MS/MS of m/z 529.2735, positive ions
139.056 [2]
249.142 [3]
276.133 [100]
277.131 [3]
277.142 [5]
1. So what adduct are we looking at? [2M+Na]+
2. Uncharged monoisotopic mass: 253.1426
3. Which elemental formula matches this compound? C12H19N3O3
4. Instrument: Bruker timsTOF Pro 2
5. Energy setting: 40 eV
6. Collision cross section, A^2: 223.1
